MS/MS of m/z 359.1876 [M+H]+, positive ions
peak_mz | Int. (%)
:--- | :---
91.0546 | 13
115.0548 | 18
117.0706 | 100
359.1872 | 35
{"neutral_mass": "358.1794", "candidate_formulas": "C22H22N4O (+2.7 ppm), C14H32ClN2O4P (+4.2 ppm), C18H28ClFN2O2 (-5.6 ppm); 57 CHNOPSFCl formulas within 10 ppm", "formula": "C22H22N4O", "fragments": "117.0706 C9H9+, 115.0548 C9H7+, 91.0546 C7H7+", "diagnostic_ions": "91.0546 = benzyl/tropylium", "smiles": "C=Cc1ccc(Cn2c(=O)n3nc(CCCC)nc3c3ccccc32)cc1", "instrument": "Bruker timsTOF Pro 2", "collision_energy": "stepped 20/40/60 eV", "ccs": "194.1"}
